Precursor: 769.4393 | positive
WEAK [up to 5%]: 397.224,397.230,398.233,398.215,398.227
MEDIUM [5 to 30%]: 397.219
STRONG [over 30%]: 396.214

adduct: [2M+Na]+
formula: C22H31NO4
precursor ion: C44H62N2NaO8+
instrument: Bruker timsTOF Pro 2
collision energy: 60 eV
ccs: 283.9
